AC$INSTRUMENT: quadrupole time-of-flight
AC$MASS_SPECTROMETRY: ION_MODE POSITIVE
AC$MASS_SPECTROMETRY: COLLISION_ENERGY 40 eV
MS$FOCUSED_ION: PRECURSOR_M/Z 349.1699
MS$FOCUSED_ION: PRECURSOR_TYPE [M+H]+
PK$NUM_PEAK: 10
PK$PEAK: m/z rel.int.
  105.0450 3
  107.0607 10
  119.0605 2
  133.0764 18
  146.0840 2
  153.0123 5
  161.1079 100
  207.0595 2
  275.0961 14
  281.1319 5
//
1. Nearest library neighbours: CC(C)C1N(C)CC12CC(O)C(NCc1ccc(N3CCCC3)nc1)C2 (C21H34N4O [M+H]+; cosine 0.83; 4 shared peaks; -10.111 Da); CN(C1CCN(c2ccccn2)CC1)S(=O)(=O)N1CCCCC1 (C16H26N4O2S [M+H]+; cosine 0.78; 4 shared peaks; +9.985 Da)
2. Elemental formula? C17H24N4O2S
3. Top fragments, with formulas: 281.1319 C14H21N2O2S+; 275.0961 C13H15N4OS+; 161.1079 C10H13N2+; 153.0123 C6H5N2OS+; 133.0764 C8H9N2+; 107.0607 C6H7N2+
4. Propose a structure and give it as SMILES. N1(c2ccc(S(=O)(=O)C(C)(C)C)nc2)CCC(n2ccnc2)CC1
5. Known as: 5-[4-(1H-imidazol-1-yl)piperidin-1-yl]-2-(2-methylpropane-2-sulfonyl)pyridine
